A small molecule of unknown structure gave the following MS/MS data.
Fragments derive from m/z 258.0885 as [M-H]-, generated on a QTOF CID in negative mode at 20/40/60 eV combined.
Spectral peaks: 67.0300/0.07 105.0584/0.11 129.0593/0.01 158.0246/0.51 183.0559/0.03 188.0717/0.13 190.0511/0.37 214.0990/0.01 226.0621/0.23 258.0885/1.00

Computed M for [M-H]-: 258.0885 + 1.0073 = 259.0958
There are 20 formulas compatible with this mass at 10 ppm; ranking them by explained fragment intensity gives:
C13H13N3O3 +0.3 ppm, 99%
C7H14N7O2P +4.3 ppm, 55%
C11H15F2N3S +1.2 ppm, 37%
C8H16F3N3OS -3.2 ppm, 31%
C8H14ClN7O +3.6 ppm, 21%
Chosen: C13H13N3O3. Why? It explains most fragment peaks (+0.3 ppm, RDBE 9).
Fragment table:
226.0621 C12H8N3O2-, loss of methanol (CH4O)
190.0511 C10H8NO3-, loss of C3H4N2
158.0246 C9H4NO2-, loss of C4H8N2O
105.0584 C7H7N-, loss of C6H5N2O3
67.0300 C3H3N2-, loss of C10H9NO3
Likely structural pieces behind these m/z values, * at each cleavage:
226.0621 *C(=O)Cc1cccc(NC(=O)c2cc[nH]n2)c1
190.0511 *C(=O)Nc1cccc(CC(=O)OC)c1
158.0246 *C(=O)Cc1cccc(NC(*)=O)c1
105.0584 *Cc1cccc(N*)c1
With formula C13H13N3O3, the structure that explains the spectrum is COC(=O)Cc1cccc(NC(=O)c2cc[nH]n2)c1.
